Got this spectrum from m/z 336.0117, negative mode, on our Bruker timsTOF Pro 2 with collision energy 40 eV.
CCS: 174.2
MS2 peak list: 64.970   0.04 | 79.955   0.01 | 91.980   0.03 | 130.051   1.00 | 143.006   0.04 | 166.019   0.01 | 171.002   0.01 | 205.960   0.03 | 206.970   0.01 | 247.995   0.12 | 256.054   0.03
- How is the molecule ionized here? [M-H]-
- Assign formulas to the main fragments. 143.006 C7H5ClF-; 130.051 C5H8NO3-; 91.980 CH2NO2S-; 64.970 HO2S-
- Give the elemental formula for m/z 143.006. C7H5ClF-
- Formula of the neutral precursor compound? C12H13ClFNO5S
- Calculate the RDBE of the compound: 6
- Annotated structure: O=C(O)C1CN(S(=O)(=O)Cc2ccc(F)cc2Cl)CCO1
